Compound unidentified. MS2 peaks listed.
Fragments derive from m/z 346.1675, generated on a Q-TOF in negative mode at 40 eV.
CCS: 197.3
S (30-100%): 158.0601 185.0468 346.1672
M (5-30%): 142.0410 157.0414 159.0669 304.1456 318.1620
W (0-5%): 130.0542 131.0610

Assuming [M-H]-, subtracting the adduct gives 346.1675 + 1.0073 = 347.1748 Da for the neutral.
Within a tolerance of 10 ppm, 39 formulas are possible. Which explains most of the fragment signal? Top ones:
C20H21N5O +0.5 ppm, 100%
C17H22FN5O2 -2.8 ppm, 100%
C18H26N3O2P -4.3 ppm, 89%
C17H25N5OS -9.2 ppm, 88%
Result: C20H21N5O (+0.5 ppm, RDBE 13). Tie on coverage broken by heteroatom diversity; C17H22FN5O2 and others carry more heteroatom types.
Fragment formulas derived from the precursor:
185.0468 C9H5N4O-, loss of C11H15N
159.0669 C8H7N4-, loss of C12H13NO
158.0601 C10H8NO-, loss of C10H12N4
142.0410 C8H4N3-, loss of C12H16N2O
130.0542 C8H6N2-, loss of C12H14N3O
Substructures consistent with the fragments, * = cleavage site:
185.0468 *C(=O)Nc1ccc(-c2nnc[nH]2)cc1
159.0669 *Nc1ccc(-c2nnc[nH]2)cc1
142.0410 *c1ccc(-c2nnc[nH]2)cc1
Result: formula C20H21N5O, SMILES O=C(Nc1ccc(-c2nnc[nH]2)cc1)c1ccc(N2CCCCC2)cc1
